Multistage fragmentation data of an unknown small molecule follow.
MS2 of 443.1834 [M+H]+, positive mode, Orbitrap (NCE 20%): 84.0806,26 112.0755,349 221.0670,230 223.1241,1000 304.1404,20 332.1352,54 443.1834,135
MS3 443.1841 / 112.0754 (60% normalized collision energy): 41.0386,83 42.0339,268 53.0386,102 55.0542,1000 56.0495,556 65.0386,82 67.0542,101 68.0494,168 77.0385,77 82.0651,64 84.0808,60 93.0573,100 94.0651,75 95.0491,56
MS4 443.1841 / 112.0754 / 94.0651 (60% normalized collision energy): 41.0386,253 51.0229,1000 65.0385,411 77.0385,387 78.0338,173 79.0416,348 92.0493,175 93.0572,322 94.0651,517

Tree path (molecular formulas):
C21H24FN6O4+, minus C15H14FN5O3 gives C6H10NO+, minus H2O gives C6H8N+
Identify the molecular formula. C21H23FN6O4
What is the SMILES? Cn1c(=O)[nH]c(=O)c2[nH]c(CCC(=O)N3CCC(C(=O)Nc4cccc(F)c4)CC3)nc21
